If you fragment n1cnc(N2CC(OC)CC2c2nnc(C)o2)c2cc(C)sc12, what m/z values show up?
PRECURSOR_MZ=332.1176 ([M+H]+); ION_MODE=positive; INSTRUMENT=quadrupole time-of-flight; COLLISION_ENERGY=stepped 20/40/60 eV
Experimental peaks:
180.036:10
190.044:28
192.023:17
207.047:10
216.060:17
222.070:13
248.086:14
332.118:100
CCS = 178.7
